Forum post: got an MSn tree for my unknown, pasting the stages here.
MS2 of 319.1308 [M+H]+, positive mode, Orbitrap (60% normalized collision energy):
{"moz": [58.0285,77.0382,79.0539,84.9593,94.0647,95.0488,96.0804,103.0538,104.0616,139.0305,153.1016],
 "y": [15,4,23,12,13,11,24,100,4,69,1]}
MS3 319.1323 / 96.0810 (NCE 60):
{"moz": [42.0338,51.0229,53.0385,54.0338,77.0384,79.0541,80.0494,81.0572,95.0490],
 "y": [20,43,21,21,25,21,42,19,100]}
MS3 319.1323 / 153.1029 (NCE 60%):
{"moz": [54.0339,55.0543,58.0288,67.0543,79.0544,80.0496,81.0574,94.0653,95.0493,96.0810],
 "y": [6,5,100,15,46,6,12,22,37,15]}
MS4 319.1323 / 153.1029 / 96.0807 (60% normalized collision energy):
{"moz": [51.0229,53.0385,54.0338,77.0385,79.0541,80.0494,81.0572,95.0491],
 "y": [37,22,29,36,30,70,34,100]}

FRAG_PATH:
C16H20ClN4O+, minus C10H10ClN3O gives C6H10N+
formula: C16H19ClN4O
smiles: CC(c1ccc(Cl)cc1)N(C)C(=O)C1CCc2n[nH]nc2C1
